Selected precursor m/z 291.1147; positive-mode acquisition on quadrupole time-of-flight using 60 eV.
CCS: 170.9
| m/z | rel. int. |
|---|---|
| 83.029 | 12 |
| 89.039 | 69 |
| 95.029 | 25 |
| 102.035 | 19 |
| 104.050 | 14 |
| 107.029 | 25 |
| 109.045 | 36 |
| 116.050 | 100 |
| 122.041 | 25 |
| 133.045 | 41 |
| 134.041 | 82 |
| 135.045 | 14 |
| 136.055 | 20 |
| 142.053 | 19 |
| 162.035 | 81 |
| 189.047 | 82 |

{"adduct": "[M+H]+", "formula": "C15H15FN2O3", "smiles": "O=C(OC1CCOCC1)c1c[nH]nc1-c1ccccc1F", "name": "oxan-4-yl 3-(2-fluorophenyl)-1H-pyrazole-4-carboxylate"}
